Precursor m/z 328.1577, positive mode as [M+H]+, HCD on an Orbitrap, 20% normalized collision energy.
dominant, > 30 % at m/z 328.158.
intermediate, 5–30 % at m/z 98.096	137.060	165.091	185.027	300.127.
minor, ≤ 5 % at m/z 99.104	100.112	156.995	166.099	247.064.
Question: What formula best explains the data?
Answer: C16H25NO4S
Question: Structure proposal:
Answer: CCOc1ccc(OCC)c(S(=O)(=O)N2CCCCCC2)c1
